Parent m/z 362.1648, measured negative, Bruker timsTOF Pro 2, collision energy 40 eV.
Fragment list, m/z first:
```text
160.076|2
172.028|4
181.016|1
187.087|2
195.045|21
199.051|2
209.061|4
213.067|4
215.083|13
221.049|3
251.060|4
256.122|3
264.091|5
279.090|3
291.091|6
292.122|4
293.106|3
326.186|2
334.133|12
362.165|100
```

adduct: [M-H]-
fragments: 334.133 C17H21ClN3O2-, 292.122 C15H19ClN3O-, 291.091 C15H16ClN2O2-, 279.090 C14H16ClN2O2-, 264.091 C13H15ClN3O-, 251.060 C12H12ClN2O2-, 215.083 C12H11N2O2-, 213.067 C12H9N2O2-
formula: C19H26ClN3O2
smiles: CC(C)C(=O)Nc1ccc(Cl)c(C(=O)N(CC2CCCN2)C2CC2)c1
